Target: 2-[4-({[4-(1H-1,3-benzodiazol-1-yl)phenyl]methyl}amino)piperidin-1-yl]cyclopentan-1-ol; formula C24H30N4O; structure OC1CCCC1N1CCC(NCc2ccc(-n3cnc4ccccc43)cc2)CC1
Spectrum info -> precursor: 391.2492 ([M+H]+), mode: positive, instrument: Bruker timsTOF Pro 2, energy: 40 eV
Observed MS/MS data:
**INTENSE (>30%)** 168.1386 [C10H18NO+] 207.0922 [C14H11N2+]
**MODERATE (5-30%)** 84.0811 [C5H10N+]
**FAINT (<5%)** 140.1067 [C8H14NO+] 150.1282 [C10H16N+]
Collision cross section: 198.0
